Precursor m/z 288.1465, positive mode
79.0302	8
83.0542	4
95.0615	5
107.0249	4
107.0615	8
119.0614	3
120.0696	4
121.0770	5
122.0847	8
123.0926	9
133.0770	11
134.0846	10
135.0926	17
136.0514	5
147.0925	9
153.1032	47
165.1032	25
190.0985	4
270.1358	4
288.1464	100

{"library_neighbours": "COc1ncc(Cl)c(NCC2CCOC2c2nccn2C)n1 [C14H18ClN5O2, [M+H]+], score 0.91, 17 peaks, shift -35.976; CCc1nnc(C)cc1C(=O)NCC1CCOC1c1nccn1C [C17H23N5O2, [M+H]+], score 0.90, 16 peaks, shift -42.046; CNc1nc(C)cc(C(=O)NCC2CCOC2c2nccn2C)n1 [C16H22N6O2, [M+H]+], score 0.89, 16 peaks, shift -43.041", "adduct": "[M+H]+", "formula": "C14H17N5O2", "fragments": "165.1032 C9H13N2O+, 153.1032 C8H13N2O+, 147.0925 C9H11N2+, 135.0926 C8H11N2+, 134.0846 C8H10N2+, 133.0770 C8H9N2+, 123.0926 C7H11N2+, 122.0847 C7H10N2+", "rdbe": "9", "smiles": "Cn1ccnc1C1OCCC1CNC(=O)c1ccncn1", "name": "N-{[(2R,3S)-2-(1-methyl-1H-imidazol-2-yl)oxolan-3-yl]methyl}pyrimidine-4-carboxamide", "instrument": "Bruker timsTOF Pro 2", "collision_energy": "stepped 20/40/60 eV", "ccs": "164.8"}
